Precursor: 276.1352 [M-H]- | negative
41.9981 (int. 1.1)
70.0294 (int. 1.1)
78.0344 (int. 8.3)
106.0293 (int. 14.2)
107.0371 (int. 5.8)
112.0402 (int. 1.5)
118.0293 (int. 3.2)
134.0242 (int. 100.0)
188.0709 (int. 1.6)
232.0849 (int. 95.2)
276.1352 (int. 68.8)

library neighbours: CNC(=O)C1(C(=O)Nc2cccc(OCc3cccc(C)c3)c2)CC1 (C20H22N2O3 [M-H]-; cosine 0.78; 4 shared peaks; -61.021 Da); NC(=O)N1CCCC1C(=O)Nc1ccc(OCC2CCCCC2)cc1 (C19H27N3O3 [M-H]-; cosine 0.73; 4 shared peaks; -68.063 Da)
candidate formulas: C12H21F2N3S (+0.2 ppm), C14H19N3O3 (-0.6 ppm), C9H20ClN7O (+2.5 ppm), C8H20N7O2P (+3.1 ppm), C11H20FN3O4 (-4.7 ppm); 6 CHNOPSFCl formulas within 5 ppm
formula: C14H19N3O3
smiles: c1(NC(=O)C2CCC(=O)NC2)ccc(OCCN)cc1
instrument: Orbitrap ID-X
collision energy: stepped or merged NCE 20/30/60
